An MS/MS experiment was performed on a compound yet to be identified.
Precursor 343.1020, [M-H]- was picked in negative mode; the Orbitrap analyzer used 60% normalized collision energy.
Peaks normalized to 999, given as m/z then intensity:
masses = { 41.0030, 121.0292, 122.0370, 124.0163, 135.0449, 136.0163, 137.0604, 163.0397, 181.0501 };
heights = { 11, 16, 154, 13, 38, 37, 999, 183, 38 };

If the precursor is [M-H]-, then M = 343.1020 + 1.0073 = 344.1093 Da.
Neutral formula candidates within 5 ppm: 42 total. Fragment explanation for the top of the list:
C19H20O4S +3.0 ppm, 100%
C11H16N6O7 +3.6 ppm, 100%
C15H20O9 -4.2 ppm, 100%
Candidate C15H20O9 preferred (-4.2 ppm, RDBE 6); candidates such as C19H20O4S achieve the same coverage only with more heteroatom kinds.
Consistent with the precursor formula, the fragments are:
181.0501 C9H9O4-, loss of an anhydrohexose (C6H10O5)
163.0397 C9H7O3-, loss of a hexose (C6H12O6)
137.0604 C8H9O2-, loss of C7H10O7
136.0163 C7H4O3-, loss of C8H15O6
135.0449 C8H7O2-, loss of C7H12O7
122.0370 C7H6O2-, loss of C8H13O7
Candidate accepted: O=C(O)CCc1cccc(O)c1OC1OC(CO)C(O)C(O)C1O, C15H20O9.
